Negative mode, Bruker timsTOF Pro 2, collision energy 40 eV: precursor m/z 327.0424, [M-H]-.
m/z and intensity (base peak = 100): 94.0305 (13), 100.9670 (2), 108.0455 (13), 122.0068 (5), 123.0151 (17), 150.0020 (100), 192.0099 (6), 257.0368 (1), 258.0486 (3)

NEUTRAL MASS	328.0493
PRECURSOR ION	C14H10F3N2O2S-
FRAGMENTS	258.0486 C13H10N2O2S-; 192.0099 C7H5F3NS-; 150.0020 C7H4NOS-; 123.0151 C6H5NS-; 122.0068 C6H4NS-; 108.0455 C6H6NO-
FORMULA	C14H11F3N2O2S
RDBE	9
GROUPS	amide, thioether, benzene ring, pyridine, trifluoromethyl
SMILES	O=C(Cn1ccccc1=O)Nc1ccc(SC(F)(F)F)cc1
